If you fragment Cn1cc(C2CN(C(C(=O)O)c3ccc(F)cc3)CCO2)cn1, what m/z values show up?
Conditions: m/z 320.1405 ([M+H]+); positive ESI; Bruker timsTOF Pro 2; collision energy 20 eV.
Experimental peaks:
[125.0408,6](C7H6FO+) [125.0717,3] [136.0879,3] [153.0357,28](C8H6FO2+) [167.1060,44] [168.1139,100] [196.0778,6](C10H11FNO2+) [238.0888,2](C12H13FNO3+) [274.1362,2](C15H17FN3O+) [276.1513,4](C15H19FN3O+) [320.1409,59](C16H19FN3O3+)
CCS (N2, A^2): 176.3
